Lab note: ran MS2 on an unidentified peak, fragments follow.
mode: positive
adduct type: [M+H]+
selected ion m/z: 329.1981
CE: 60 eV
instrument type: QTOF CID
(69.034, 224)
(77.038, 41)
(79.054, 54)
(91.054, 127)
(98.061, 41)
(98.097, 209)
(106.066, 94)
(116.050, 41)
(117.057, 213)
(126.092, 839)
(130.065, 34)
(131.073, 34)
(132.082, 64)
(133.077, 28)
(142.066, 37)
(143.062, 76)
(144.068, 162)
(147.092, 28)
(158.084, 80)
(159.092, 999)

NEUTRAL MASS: 328.1899
PRECURSOR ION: C18H25N4O2+
FRAGMENTS: 159.092 C10H11N2+; 126.092 C7H12NO+; 117.057 C8H7N+; 98.097 C6H12N+; 69.034 C4H5O+
DIAGNOSTIC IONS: 77.038 = phenyl
FORMULA: C18H24N4O2
RDBE: 9
GROUPS: amide; lactam; benzene ring; imidazole
SMILES: CCC(C(=O)NCc1nc2cccc(C)c2n1C)N1CCCC1=O
